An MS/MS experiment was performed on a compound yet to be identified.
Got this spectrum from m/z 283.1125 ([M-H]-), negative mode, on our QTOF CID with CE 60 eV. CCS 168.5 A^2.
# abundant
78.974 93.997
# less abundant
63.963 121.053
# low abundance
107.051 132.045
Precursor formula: C13H19N2O3S-. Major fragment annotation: 121.053 C7H7NO-, 93.997 CH4NO2S-, 78.974 HNO2S-, 63.963 O2S-. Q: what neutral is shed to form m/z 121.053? C6H12NO2S. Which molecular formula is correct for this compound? C13H20N2O3S. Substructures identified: aniline nitrogen; sulfonamide; benzene ring. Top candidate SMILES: Cc1ccc2c(c1)OC(C)CN2CCNS(C)(=O)=O. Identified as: N-[2-(2,7-dimethyl-3,4-dihydro-2H-1,4-benzoxazin-4-yl)ethyl]methanesulfonamide.
